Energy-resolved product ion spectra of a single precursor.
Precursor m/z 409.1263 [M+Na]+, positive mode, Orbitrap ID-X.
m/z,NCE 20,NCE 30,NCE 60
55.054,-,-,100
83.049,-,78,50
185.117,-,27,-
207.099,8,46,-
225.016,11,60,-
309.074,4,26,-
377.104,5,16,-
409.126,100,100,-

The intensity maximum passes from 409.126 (C21H22NaO7+) at low energy to 55.054 (C4H7+) at high energy.
{"fragments": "309.074 C16H14NaO5+, 225.016 C11H6NaO4+, 207.099 C10H16NaO3+, 185.117 C10H17O3+, 83.049 C5H7O+, 55.054 C4H7+", "formula": "C21H22O7", "smiles": "CC=C(C)C(=O)OC(C)(C)C(O)COc1c2occc2cc2ccc(=O)oc12"}
